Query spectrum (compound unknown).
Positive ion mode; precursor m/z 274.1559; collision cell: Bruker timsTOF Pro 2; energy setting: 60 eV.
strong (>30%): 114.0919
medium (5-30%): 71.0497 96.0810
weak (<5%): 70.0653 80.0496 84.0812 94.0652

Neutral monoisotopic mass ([M+H]+): 274.1559 - 1.0073 = 273.1486 Da
Taking C15H19N3O2 from the 14 candidates at 10 ppm (+3.3 ppm error, RDBE 8).
Consistent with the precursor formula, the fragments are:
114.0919 C6H12NO+, loss of C9H8N2O
96.0810 C6H10N+, loss of C9H10N2O2
84.0812 C5H10N+, loss of C10H10N2O2; tetrahydropyridinium (piperidine type)
71.0497 C4H7O+, loss of C11H13N3O
Fragment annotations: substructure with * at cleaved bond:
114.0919 *CN1CCC(O)CC1
96.0810 *CN1CCC(*)CC1
84.0812 *C1CCN(*)CC1
Taken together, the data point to Cc1ccc(-c2noc(CN3CCC(O)CC3)n2)cc1 (C15H19N3O2).
